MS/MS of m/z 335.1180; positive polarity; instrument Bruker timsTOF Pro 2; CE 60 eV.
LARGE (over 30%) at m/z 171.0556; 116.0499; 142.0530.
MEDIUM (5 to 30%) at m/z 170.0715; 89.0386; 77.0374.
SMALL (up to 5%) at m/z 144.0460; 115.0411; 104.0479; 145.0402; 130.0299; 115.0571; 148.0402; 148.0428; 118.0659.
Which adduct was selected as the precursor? [M+H]+
So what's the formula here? C15H18N4O3S
Annotated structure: n1c(C(=O)NCCN2CCCS2(=O)=O)ccn1-c1ccccc1
